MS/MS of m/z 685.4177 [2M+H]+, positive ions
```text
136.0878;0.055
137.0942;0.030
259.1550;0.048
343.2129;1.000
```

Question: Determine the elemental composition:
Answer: C19H26N4O2
Question: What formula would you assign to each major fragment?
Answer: 343.2129 C19H27N4O2+, 259.1550 C14H19N4O+, 136.0878 C7H10N3+
Question: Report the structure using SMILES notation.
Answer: CN(C(=O)C(C)(C)C)c1ccc(OCc2nnc(C3CC3)n2C)cc1
Question: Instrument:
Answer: Bruker timsTOF Pro 2
Question: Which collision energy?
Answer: 40 eV
Question: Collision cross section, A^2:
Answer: 260.3
